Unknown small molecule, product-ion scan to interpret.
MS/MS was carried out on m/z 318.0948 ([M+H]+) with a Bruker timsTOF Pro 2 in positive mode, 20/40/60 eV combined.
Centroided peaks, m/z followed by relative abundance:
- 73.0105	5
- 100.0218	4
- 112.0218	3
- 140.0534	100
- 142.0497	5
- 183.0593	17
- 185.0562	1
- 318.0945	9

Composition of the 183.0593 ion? C8H11N2OS+
Molecular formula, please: C12H19N3O3S2
double_bond_equivalents: 5
Predicted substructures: urea; thiazole
SMILES: Cc1csc(C(C)(C)NC(=O)N2CCS(=O)(=O)CC2)n1
